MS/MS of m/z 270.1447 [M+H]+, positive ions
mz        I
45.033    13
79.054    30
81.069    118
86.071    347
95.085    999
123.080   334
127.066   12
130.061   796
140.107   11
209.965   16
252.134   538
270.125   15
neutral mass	269.1376
formula	C12H19N3O4
precursor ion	C12H20N3O4+
fragments	252.134 C12H18N3O3+; 130.061 C4H8N3O2+; 123.080 C8H11O+; 95.085 C7H11+; 86.071 C3H8N3+; 81.069 C6H9+; 79.054 C6H7+
neutral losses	H2O (water) to 252.134
rdbe	5
smiles	C(CNC(=O)CC1(O)CCCCC1)c1nc(=O)o[nH]1
instrument	Orbitrap ID-X
collision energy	NCE 20%
